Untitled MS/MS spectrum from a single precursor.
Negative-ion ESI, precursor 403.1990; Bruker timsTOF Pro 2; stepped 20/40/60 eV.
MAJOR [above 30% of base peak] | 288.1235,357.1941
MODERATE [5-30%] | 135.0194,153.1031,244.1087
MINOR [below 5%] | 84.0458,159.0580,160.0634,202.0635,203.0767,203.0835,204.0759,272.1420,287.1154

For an [M+HCOO]- ion, the uncharged species has mass 403.1990 - 44.9982 = 358.2008 Da.
Against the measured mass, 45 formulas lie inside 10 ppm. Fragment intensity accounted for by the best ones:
C19H26N4O3 +0.9 ppm, 100%
C17H23FN8 -6.1 ppm, 100%
C19H26F4N2 -6.7 ppm, 100%
C15H22N10O +8.4 ppm, 100%
Tie-break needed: C19H26N4O3 = C17H23FN8 on fragment coverage. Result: C19H26N4O3 (+0.9 ppm, RDBE 9).
Breaking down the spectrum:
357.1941 C19H25N4O3-, loss of formic acid from the adduct (CH2O2)
244.1087 C13H14N3O2-, loss of C7H13NO3
153.1031 C8H13N2O-, loss of C12H14N2O4
135.0194 C6H3N2O2-, loss of C14H24N2O3
84.0458 C4H6NO-, loss of C16H21N3O4
Final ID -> O=C(Nc1ccc(OC2CCCC2)nc1)N1CCC(N2CCCC2=O)C1 | C19H26N4O3
